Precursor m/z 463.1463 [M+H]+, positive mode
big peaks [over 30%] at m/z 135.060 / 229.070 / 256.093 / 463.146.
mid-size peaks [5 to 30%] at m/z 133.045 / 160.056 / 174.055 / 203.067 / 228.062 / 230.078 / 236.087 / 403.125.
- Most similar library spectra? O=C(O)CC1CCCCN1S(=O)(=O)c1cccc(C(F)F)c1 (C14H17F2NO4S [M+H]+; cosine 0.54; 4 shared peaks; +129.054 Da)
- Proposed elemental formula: C26H20F2N2O4
- Can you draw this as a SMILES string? C1(c2ccc(F)cc2)(c2ccc(F)cc2)NC(C(=O)OC)C2C(=O)N(c3ccccc3)C(=O)C21
- What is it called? methyl 3,3-bis(4-fluorophenyl)-4,6-dioxo-5-phenyloctahydropyrrolo[3,4-c]pyrrole-1-carboxylate
- Instrument: Orbitrap ID-X, MSn scans merged into one pseudo-MS2
- Collision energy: NCE 15/20/40/60 merged
